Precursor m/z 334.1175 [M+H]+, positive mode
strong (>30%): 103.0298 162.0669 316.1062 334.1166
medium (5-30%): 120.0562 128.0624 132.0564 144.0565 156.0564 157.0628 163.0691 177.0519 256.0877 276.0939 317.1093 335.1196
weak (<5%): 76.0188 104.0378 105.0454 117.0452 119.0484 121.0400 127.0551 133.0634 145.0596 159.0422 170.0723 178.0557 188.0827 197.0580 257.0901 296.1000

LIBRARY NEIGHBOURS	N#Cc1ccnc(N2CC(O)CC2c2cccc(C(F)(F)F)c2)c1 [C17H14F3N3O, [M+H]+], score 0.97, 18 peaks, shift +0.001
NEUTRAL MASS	333.1089
CANDIDATE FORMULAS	C9H21F2N5O2S2 (-0.7 ppm), C15H19F3NO2P (-1.0 ppm), C17H14F3N3O (+4.0 ppm), C9H24N3O6PS (-6.4 ppm), C10H20FNO10 (+9.3 ppm); 67 CHNOPSFCl formulas within 10 ppm
FORMULA	C17H14F3N3O
PRECURSOR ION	C17H15F3N3O+
FRAGMENTS	316.1062 C17H13F3N3+, 162.0669 C8H8N3O+, 117.0452 C7H5N2+
NEUTRAL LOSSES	H2O (water) to 316.1062
NAME	6-{4-hydroxy-2-[3-(trifluoromethyl)phenyl]pyrrolidin-1-yl}pyridine-3-carbonitrile
SMILES	N#Cc1ccc(N2CC(O)CC2c2cccc(C(F)(F)F)c2)nc1
INSTRUMENT	Bruker timsTOF Pro 2
COLLISION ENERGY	stepped 20/40/60 eV
CCS	176.1
